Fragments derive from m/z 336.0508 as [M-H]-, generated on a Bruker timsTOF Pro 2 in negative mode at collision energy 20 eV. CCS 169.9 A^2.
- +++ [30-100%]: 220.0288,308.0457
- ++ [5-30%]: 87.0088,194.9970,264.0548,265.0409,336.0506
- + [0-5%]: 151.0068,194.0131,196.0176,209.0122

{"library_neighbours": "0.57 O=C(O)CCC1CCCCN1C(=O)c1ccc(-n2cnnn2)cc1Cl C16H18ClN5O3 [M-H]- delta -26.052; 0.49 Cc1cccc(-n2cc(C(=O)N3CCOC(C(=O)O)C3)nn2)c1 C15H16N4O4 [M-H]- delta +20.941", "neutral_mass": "337.0578", "formula": "C13H12ClN5O4", "precursor_ion": "C13H11ClN5O4-", "groups": "carboxylic acid; amide; benzene ring; morpholine; aryl chloride", "smiles": "O=C(O)C1CN(C(=O)c2cc(Cl)ccc2-n2cnnn2)CCO1", "name": "4-[5-chloro-2-(1H-1,2,3,4-tetrazol-1-yl)benzoyl]morpholine-2-carboxylic acid"}
